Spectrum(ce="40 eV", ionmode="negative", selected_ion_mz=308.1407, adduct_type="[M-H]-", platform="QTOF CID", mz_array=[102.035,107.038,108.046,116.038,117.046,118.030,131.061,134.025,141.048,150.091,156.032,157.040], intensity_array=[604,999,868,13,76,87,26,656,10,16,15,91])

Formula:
C18H19N3O2
Please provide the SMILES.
CCCOc1ccccc1NC(=O)CNc1ccc(C#N)cc1
Which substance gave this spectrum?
2-[(4-cyanophenyl)amino]-N-(2-propoxyphenyl)acetamide
